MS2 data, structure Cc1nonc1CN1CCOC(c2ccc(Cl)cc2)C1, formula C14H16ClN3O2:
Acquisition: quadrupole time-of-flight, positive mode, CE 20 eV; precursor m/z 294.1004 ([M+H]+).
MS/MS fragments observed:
strong (>30%): 197.061 237.080 294.101
medium (5-30%): 140.082 166.043 210.069 253.075
